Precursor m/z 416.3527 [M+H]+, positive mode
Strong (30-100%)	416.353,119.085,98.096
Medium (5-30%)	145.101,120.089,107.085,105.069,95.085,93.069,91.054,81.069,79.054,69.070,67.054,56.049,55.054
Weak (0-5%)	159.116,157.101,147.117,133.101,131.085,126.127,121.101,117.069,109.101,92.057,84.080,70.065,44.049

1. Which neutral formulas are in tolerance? C20H45N7S (-0.7 ppm), C27H45NO2 (+0.9 ppm), C22H46ClN5 (+3.0 ppm), C20H42FN7O (+4.7 ppm); 5 CHNOPSFCl formulas within 5 ppm
2. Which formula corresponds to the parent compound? C27H45NO2
3. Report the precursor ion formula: C27H46NO2+
4. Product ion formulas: 119.085 C9H11+, 98.096 C6H12N+, 91.054 C7H7+
5. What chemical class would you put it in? Steroidal alkaloids
6. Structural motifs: alcohol, tertiary amine, piperidine
7. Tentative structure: CC1CCC2C(C)C3CCC4C(CC5C4CC(O)C4CC(O)CCC45C)C3CN2C1
8. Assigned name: Hupehenine
9. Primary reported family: Liliaceae
10. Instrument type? Orbitrap ID-X
11. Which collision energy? 75% (normalized)
